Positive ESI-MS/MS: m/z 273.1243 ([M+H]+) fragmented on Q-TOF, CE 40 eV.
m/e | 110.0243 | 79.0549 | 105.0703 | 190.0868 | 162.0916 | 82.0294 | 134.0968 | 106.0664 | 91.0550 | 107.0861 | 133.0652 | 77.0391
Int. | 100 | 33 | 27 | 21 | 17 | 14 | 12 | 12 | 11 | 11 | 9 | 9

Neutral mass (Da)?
272.1161
What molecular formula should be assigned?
C15H16N2O3
functional_groups:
imide
Connectivity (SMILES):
Cc1cc(CN2C(=O)C3C4C=CC(CC4)C3C2=O)no1
Structure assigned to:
4-[(5-methyl-1,2-oxazol-3-yl)methyl]-4-azatricyclo[5.2.2.0,2,6]undec-8-ene-3,5-dione
